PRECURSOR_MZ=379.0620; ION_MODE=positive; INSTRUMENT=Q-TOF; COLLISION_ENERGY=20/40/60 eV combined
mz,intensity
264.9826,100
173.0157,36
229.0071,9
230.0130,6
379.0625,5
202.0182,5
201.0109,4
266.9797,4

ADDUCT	[M+H]+
NEUTRAL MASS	378.0538
PRECURSOR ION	C18H17Cl2N2O3+
FRAGMENTS	264.9826 C13H7Cl2O2+, 229.0071 C13H6ClO2+, 173.0157 C11H6Cl+
FORMULA	C18H16Cl2N2O3
RDBE	11
GROUPS	amide, lactam, benzene ring, aryl chloride
SMILES	O=C1CCN(C(=O)c2c(Cl)cccc2Oc2ccccc2Cl)CCN1
